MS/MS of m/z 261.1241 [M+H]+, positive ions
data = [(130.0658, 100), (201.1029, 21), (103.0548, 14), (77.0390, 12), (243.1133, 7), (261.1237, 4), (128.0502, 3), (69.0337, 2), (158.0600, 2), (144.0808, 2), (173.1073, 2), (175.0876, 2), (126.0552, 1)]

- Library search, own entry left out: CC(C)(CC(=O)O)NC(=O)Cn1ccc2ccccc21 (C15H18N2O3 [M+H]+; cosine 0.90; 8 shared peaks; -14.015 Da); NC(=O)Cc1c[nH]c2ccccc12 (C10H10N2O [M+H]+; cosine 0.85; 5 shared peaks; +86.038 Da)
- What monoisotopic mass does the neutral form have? 260.1161
- Formula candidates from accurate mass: C14H16N2O3 (+2.8 ppm), C8H18F2N2O5 (-6.0 ppm), C8H17N6O2P (+6.8 ppm); 18 CHNOPSFCl formulas within 10 ppm
- Which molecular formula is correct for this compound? C14H16N2O3
- Losses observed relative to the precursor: C2H4O2 (acetic acid) to 201.1029
- Any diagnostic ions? 77.0390 = phenyl
- Resolved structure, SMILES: CC(CC(=O)O)NC(=O)Cn1ccc2ccccc21
- Instrument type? Bruker timsTOF Pro 2
- Collision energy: 20/40/60 eV combined
- Collision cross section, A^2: 160.2
